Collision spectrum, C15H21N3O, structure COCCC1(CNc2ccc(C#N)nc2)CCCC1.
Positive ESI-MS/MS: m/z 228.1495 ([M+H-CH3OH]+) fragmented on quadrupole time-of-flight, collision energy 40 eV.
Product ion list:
103.029(13.9),105.045(10.7),117.033(3.4),132.056(100.0)
